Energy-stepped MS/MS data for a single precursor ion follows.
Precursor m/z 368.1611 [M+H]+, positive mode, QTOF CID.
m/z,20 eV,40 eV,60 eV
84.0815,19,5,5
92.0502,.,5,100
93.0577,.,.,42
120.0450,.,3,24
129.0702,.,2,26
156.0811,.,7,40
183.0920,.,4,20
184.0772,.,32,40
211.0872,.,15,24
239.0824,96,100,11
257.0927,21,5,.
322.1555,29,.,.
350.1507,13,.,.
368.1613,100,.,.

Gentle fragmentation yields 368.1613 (C20H22N3O4+) as the main ion, while stronger fragmentation makes 92.0502 (C6H6N+) the main ion.
- Note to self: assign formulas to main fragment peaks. 350.1507 C20H20N3O3+, 322.1555 C19H20N3O2+, 257.0927 C14H13N2O3+, 239.0824 C14H11N2O2+, 211.0872 C13H11N2O+, 184.0772 C12H10NO+, 183.0920 C12H11N2+, 156.0811 C11H10N+
- What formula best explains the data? C20H21N3O4
- Proposed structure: O=C(Cc1cccnc1)Nc1cccc(C(=O)N2CCCCC2C(=O)O)c1
